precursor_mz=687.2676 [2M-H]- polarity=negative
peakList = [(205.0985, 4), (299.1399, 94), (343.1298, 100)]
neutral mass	344.1372
formula	C18H20N2O5
fragments	343.1298 C18H19N2O5-; 299.1399 C17H19N2O3-; 205.0985 C11H13N2O2-
groups	carboxylic acid; amide; methoxy; benzene ring
smiles	COCC(=O)N1CCc2c(NC(=O)C3(C(=O)O)CC=CC3)cccc21
instrument	Bruker timsTOF Pro 2
collision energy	20 eV
ccs	250.3
